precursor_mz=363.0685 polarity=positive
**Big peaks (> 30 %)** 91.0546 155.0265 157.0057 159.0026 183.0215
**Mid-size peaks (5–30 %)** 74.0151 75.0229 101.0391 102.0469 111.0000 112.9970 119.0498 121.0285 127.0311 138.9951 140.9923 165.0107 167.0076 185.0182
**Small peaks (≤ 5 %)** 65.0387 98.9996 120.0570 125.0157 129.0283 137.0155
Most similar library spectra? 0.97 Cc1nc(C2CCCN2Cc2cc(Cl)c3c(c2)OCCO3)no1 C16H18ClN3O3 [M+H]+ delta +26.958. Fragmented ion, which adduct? [M+H]+. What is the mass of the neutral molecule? 362.0604. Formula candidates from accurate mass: C16H15ClN4O2S (+2.2 ppm), C7H16F5N4O3PS (+3.1 ppm), C15H17Cl2F5 (-4.2 ppm), C14H14ClF3N4S (+9.0 ppm), C11H20Cl2N2O7 (-9.8 ppm); 152 CHNOPSFCl formulas within 10 ppm. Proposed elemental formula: C16H15ClN4O2S. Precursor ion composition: C16H16ClN4O2S+. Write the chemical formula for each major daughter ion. 183.0215 C9H8ClO2+, 165.0107 C9H6ClO+, 157.0057 C7H6ClO2+, 155.0265 C8H8ClO+, 138.9951 C7H4ClO+, 111.0000 C6H4Cl+, 91.0546 C7H7+, 75.0229 C6H3+. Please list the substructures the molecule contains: thioether, benzene ring, pyrimidine, aryl chloride. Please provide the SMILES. C(Sc1nc2nc(C)cc(C)n2n1)c1cc(Cl)c2c(c1)OCCO2. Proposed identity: 2-{[(8-chloro-2,3-dihydro-1,4-benzodioxin-6-yl)methyl]sulfanyl}-5,7-dimethyl-[1,2,4]triazolo[1,5-a]pyrimidine. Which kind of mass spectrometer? Bruker timsTOF Pro 2. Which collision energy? 60 eV. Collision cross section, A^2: 179.8.
